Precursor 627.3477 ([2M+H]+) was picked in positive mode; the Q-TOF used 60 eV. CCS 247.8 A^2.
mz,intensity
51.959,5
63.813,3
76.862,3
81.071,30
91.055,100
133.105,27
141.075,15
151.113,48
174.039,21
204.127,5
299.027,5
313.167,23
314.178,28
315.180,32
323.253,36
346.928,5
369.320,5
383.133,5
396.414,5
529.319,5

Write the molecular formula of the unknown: C16H27NO3S
Peak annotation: 314.178 C16H28NO3S+, 151.113 C10H15O+, 91.055 C7H7+, 81.071 C6H9+
functional_groups: amide, sulfone
Any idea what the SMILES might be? O=C(NCC1CCCCS1(=O)=O)C1CC1C1CCCCC1
